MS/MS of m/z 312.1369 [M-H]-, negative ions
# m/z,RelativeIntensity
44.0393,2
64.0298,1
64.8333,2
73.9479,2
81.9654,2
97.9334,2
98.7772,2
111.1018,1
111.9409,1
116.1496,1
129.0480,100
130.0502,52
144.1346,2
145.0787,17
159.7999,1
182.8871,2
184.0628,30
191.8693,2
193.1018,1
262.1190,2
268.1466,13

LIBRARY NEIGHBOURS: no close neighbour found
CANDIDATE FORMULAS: C14H20FN3O4 (+1.3 ppm), C9H24ClN7OS (-3.1 ppm), C13H25ClFNO4 (-4.6 ppm), C17H19N3O3 (+4.9 ppm); 34 CHNOPSFCl formulas within 10 ppm
FORMULA: C17H19N3O3
PRECURSOR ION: C17H18N3O3-
FRAGMENTS: 268.1466 C16H18N3O-; 129.0480 C8H5N2-
SMILES: O=C(O)CCC1CCCN(C(=O)c2ccc3nccnc3c2)C1
NAME: 3-[1-(quinoxaline-6-carbonyl)piperidin-3-yl]propanoic acid
INSTRUMENT: Bruker timsTOF Pro 2
COLLISION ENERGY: 40 eV
CCS: 186.2
